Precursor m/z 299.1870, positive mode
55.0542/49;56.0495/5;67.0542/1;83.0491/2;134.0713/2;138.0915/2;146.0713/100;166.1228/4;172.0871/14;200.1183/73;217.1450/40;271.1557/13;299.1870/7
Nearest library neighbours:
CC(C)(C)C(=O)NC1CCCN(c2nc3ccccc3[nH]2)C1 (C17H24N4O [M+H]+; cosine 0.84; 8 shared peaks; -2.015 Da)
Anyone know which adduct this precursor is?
[M+H]+
What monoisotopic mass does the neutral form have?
298.1794
Candidate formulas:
C9H24ClFN8 (+0.3 ppm), C17H22N4O (+1.2 ppm), C17H30S2 (+2.8 ppm), C15H27N2O2P (-4.3 ppm), C16H27ClN2O (-4.9 ppm); 8 CHNOPSFCl formulas within 5 ppm
Formula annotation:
C17H22N4O
What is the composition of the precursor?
C17H23N4O+
In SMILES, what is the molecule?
O=C(NC1CCN(c2nc3ccccc3[nH]2)CC1)C1CCC1
Instrument:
Orbitrap ID-X
Which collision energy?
NCE 45
